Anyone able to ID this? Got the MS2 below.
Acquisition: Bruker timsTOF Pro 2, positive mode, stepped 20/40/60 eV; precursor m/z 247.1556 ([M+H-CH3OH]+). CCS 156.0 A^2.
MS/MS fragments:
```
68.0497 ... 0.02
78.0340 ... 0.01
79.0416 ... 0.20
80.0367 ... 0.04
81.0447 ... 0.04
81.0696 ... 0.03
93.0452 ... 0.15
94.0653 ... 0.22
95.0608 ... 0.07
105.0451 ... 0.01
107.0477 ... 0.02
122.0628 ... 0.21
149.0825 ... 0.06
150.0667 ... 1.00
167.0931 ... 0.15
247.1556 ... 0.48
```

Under [M+H-CH3OH]+, neutral M equals 247.1556 + 31.0189 = 278.1745 Da.
A 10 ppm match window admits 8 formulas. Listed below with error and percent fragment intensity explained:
C14H22N4O2 +0.9 ppm, 90%
C14H30OS2 +2.6 ppm, 8%
C11H23FN4O3 -3.2 ppm, 37%
C12H27N2O3P -5.0 ppm, 79%
C13H26O6 +5.8 ppm, 11%
Top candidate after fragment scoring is C14H22N4O2 at +0.9 ppm with RDBE 6.
Diagnostic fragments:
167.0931 C7H11N4O+, loss of C6H8
150.0667 C7H8N3O+, loss of C6H11N
94.0653 C6H8N+, loss of C7H11N3O
93.0452 C5H5N2+, loss of C8H14N2O
79.0416 C5H5N+, loss of C8H14N3O
Suggested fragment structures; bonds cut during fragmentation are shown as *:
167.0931 *NC(=O)c1ccc(N(C)C)nn1
150.0667 *C(=O)c1ccc(N(C)C)nn1
94.0653 *NC(C)C1(*)CCC1
Best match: COC1(C(C)NC(=O)c2ccc(N(C)C)nn2)CCC1 [C14H22N4O2]
